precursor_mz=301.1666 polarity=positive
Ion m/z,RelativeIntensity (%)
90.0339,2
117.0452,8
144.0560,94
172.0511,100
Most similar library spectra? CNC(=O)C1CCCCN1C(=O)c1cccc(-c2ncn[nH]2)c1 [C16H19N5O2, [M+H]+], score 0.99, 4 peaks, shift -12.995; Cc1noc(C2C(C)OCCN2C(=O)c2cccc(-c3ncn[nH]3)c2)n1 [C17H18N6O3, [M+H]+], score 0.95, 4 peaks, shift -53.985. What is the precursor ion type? [M+H]+. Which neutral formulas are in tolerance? C16H20N4O2 (+2.3 ppm), C14H25N2O3P (-3.2 ppm), C15H25ClN2O2 (-3.8 ppm), C10H25ClN4O4 (+9.6 ppm); 25 CHNOPSFCl formulas within 10 ppm. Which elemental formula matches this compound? C16H20N4O2. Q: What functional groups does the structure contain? amide, methoxy, benzene ring, piperidine. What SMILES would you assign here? COC1CN(C(=O)c2cccc(-c3ncn[nH]3)c2)CCC1C. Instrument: Bruker timsTOF Pro 2. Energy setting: 40 eV. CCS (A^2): 171.4.
